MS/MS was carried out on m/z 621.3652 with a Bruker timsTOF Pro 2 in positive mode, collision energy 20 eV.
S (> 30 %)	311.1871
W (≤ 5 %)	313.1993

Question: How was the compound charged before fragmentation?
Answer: [2M+H]+
Question: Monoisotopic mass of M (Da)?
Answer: 310.1794
Question: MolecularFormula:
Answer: C18H22N4O
Question: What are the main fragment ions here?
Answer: 311.1871 C18H23N4O+
